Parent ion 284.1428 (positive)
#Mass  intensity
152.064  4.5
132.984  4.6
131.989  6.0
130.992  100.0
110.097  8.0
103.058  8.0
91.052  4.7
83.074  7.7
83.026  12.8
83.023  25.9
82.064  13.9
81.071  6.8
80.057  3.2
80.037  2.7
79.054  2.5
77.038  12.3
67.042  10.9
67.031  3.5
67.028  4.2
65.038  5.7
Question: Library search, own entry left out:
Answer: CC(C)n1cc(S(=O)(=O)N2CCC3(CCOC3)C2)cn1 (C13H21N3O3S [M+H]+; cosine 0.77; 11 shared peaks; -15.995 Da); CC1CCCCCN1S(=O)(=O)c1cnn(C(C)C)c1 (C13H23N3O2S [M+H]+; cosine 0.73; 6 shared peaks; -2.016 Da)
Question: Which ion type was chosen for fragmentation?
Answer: [M+H-CH3OH]+
Question: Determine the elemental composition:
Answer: C14H25N3O3S
Question: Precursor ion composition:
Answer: C13H22N3O2S+
Question: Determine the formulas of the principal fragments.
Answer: 130.992 C3H3N2O2S+; 110.097 C7H12N+; 82.064 C5H8N+; 77.038 C6H5+; 67.042 C4H5N+
Question: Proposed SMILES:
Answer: COC1CCC(N(C)S(=O)(=O)c2cnn(C(C)C)c2)CC1
Question: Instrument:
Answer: Bruker timsTOF Pro 2
Question: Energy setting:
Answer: 60 eV
Question: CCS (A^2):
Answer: 162.0
